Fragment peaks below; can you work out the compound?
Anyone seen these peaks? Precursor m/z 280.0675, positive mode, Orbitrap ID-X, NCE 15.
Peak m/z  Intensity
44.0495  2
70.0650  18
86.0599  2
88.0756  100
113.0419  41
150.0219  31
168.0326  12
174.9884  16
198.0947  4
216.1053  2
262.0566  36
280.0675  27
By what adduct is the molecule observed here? [M+H]+
Formula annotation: C10H17NO4S2
Which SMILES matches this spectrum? Cc1cc(S(=O)(=O)N(CCO)CCO)sc1C
